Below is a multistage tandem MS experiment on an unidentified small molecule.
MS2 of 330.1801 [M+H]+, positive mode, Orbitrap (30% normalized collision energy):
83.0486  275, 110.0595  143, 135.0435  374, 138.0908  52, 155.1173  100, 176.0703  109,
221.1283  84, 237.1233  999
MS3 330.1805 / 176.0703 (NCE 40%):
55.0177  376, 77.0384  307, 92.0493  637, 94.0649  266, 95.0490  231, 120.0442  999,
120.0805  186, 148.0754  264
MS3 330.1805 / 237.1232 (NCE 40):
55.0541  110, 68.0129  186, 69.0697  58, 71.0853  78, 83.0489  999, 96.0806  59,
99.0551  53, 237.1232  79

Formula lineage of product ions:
C18H24N3O3+, minus C8H14N2O gives C10H10NO2+
C18H24N3O3+, minus C6H7N gives C12H17N2O3+
Based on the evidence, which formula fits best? C18H23N3O3. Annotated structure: CC1(C)CC(=O)CC(=NNC(=O)CCC(=O)Nc2ccccc2)C1.
